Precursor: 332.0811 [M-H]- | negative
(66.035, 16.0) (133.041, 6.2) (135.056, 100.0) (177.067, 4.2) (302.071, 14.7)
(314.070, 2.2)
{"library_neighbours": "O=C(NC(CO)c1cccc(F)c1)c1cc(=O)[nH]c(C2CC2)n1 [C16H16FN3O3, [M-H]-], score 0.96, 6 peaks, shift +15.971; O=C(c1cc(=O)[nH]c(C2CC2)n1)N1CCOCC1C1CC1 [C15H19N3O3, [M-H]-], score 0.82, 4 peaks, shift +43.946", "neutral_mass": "333.0880", "formula": "C16H16ClN3O3", "neutral_losses": "CH2O (formaldehyde) to 302.071", "groups": "amide; alcohol; benzene ring; pyrimidine; aryl chloride", "smiles": "O=C(NC(CO)c1cccc(Cl)c1)c1cc(=O)[nH]c(C2CC2)n1", "instrument": "Bruker timsTOF Pro 2", "collision_energy": "40 eV", "ccs": "184.9"}
